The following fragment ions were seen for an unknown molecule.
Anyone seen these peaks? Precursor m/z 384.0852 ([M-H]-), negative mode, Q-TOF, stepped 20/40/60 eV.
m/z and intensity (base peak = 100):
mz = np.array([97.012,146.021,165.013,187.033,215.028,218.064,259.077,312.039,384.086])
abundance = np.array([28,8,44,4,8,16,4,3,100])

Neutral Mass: 385.0919
Fragments: 215.028 C11H7N2OS-; 187.033 C10H7N2S-; 97.012 C5H5S-
Formula: C19H19N3O2S2
Rdbe: 12
Groups: amide; benzene ring; thiophene; thiazole
Smiles: c1(-c2csc(NC(=O)c3ccc(C)s3)n2)ccc(CCNC(C)=O)cc1
